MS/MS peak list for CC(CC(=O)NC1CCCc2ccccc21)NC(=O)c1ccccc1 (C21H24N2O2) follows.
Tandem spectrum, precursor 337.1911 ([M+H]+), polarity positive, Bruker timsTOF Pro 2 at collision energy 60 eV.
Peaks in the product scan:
77.0386 | 0.20
91.0544 | 1.00
105.0337 | 0.59
115.0546 | 0.09
116.0625 | 0.22
122.0601 | 0.05
129.0705 | 0.16
131.0861 | 0.80
